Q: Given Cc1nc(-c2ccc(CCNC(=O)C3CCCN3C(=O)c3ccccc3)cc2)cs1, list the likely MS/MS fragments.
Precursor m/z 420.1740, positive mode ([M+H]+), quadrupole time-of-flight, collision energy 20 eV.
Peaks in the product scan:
202.0870: 100 C12H12NO2+
174.0919: 65 C11H12NO+
420.1746: 48 C24H26N3O2S+
105.0338: 6 C7H5O+
